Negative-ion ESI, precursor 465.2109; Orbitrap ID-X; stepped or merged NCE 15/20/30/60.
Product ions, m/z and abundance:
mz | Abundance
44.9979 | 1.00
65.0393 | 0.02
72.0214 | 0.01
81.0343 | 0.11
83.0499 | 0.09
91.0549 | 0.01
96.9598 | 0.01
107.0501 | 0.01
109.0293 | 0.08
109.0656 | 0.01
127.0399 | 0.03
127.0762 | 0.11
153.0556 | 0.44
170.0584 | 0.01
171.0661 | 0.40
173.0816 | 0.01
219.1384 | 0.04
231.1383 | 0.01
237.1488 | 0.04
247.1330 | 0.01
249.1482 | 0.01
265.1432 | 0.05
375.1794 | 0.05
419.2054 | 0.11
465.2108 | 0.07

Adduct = [M+HCOO]-
Neutral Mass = 420.2148
Precursor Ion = C24H33O9-
Fragments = 171.0661 C8H11O4-, 153.0556 C8H9O3-, 44.9979 CHO2-
Formula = C23H32O7
Rdbe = 8
Class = Organoheterocyclic compounds / Naphthofurans
Np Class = Terpenoids > Sesquiterpenoids > Drimane sesquiterpenoids
Groups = ester; lactone; alcohol
Smiles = CC(O)C(O)C=CC=CC(=O)OC1C=C2COC(=O)C2(O)C2(C)CCCC(C)(C)C12
Name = threo-6'-Hydroxyustusolate C
